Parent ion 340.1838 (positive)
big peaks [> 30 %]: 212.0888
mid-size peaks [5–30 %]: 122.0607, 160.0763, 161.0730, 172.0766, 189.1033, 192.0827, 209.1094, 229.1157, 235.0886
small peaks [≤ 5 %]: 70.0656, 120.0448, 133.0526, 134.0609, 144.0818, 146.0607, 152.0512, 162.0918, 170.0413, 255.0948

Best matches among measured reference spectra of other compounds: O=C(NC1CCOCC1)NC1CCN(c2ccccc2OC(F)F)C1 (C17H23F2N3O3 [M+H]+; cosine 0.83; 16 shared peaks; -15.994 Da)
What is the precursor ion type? [M+H]+
Candidate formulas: C17H23F2N3O2 (+2.0 ppm), C19H30ClNS (-6.6 ppm), C12H26FN5O3S (+7.3 ppm), C16H31ClFNOS (-9.9 ppm); 33 CHNOPSFCl formulas within 10 ppm
Give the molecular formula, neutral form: C17H23F2N3O2
What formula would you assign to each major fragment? 255.0948 C12H13F2N2O2+; 235.0886 C12H12FN2O2+; 229.1157 C11H15F2N2O+; 212.0888 C11H12F2NO+; 162.0918 C10H12NO+
Substructure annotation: aniline nitrogen, urea, benzene ring, pyrrolidine
Proper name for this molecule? 1-{1-[2-(difluoromethoxy)phenyl]pyrrolidin-3-yl}-3-(1-methylcyclobutyl)urea
Assigned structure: CC1(NC(=O)NC2CCN(c3ccccc3OC(F)F)C2)CCC1
MS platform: Bruker timsTOF Pro 2
CE: 40 eV
CCS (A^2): 176.5
